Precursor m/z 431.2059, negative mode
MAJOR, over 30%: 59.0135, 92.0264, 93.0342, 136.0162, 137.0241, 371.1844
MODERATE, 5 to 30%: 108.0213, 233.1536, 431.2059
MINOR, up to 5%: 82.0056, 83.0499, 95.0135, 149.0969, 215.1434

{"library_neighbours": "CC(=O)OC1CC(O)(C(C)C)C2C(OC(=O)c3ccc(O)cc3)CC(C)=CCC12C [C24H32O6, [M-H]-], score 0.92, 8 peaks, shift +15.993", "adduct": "[M-H]-", "formula": "C24H32O7", "diagnostic_ions": "59.0135 = acetate or sugar cross-ring ion", "smiles": "CC(=O)OC1CC(O)(C(C)C)C2C(OC(=O)c3ccc(O)cc3)CC3(C)OC3CC12C", "instrument": "Orbitrap ID-X", "collision_energy": "NCE 45"}
